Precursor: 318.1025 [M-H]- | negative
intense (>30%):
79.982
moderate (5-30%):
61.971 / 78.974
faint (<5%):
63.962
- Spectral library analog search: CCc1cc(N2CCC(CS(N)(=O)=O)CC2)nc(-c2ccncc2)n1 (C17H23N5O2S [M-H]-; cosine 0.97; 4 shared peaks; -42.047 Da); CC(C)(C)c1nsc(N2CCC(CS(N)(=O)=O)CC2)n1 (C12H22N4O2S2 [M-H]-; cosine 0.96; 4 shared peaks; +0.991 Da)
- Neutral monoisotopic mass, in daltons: 319.1103
- Identify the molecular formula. C14H17N5O2S
- Equivalents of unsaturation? 9
- Which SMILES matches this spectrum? N#Cc1c(N2CCC(CS(N)(=O)=O)CC2)nc2ccccn12
- MS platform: Bruker timsTOF Pro 2
- Which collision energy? 40 eV
- CCS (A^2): 184.2
